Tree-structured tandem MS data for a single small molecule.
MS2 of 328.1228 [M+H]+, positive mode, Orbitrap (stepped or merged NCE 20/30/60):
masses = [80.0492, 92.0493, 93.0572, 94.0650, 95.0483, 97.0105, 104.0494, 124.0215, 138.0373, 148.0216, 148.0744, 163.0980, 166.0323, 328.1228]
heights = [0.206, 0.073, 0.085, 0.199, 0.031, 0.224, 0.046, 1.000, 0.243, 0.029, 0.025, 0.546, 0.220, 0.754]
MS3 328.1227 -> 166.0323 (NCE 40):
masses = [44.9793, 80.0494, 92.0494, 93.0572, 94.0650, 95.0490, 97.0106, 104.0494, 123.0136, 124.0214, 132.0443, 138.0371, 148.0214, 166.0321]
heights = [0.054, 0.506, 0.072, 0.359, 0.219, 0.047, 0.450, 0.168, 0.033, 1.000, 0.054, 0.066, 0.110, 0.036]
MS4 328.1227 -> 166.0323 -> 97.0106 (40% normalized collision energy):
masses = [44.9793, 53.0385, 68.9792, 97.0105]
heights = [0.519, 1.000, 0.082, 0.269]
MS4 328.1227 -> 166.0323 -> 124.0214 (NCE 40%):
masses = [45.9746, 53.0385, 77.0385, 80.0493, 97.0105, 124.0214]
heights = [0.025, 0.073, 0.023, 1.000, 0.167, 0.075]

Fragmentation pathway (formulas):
C16H18N5OS+ -(C8H10N4)-> C8H8NOS+ -(C2H2O)-> C6H6NS+
FORMULA: C16H17N5OS
SMILES: CC(C)c1nnc2ccc(SCC(=O)Nc3ccccc3)nn12
